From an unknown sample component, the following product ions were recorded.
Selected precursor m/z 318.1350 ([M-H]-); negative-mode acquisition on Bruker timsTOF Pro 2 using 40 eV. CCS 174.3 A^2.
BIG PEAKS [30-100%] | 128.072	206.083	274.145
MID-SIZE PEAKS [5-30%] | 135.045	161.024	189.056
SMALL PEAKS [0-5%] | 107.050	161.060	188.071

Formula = C17H21NO5
Smiles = O=C(O)C1CCCN(C(=O)CCc2ccc3c(c2)OCCO3)C1
